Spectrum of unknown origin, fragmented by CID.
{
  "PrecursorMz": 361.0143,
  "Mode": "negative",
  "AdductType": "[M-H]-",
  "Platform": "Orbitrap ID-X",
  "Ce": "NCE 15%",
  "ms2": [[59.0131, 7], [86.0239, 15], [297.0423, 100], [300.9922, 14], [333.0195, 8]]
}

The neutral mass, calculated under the [M-H]- assumption, is 361.0143 + 1.0073 = 362.0216 Da.
90 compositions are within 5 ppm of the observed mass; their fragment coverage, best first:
C14H8FN4O5P -0.2 ppm, 100%
C15H8ClFN4O4 -0.6 ppm, 100%
C9H16Cl2N4O5S -0.7 ppm, 100%
C17H12Cl2N2O3 -2.5 ppm, 100%
Parsimony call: C17H12Cl2N2O3 (-2.5 ppm, RDBE 12) beats C14H8FN4O5P, which covers the fragments equally but needs more heteroatom kinds.
Observed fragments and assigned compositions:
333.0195 C16H11Cl2N2O2-, loss of carbon monoxide (CO)
300.9922 C15H7Cl2N2O-, loss of acetic acid (C2H4O2)
297.0423 C16H10ClN2O2-, loss of CHClO
86.0239 C3H4NO2-, loss of C14H7Cl2NO
59.0131 C2H3O2-, loss of C15H8Cl2N2O; acetate or sugar cross-ring ion
What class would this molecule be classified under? Benzodiazepines / 1,4-benzodiazepines
The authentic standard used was Lorazepam acetate, C17H12Cl2N2O3, SMILES CC(=O)OC1N=C(c2ccccc2Cl)c2cc(Cl)ccc2NC1=O.
